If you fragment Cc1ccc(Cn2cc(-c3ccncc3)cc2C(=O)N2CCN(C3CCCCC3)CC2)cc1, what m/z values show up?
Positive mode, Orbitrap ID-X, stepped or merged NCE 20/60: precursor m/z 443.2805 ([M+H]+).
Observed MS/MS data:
**MAJOR** 105.0697; 275.1175; 443.2803
**MODERATE** 85.0759; 87.0915; 113.0708; 169.1699; 171.0552; 247.1226; 260.0939
**MINOR** 55.0542; 70.0650; 195.1490; 274.1100
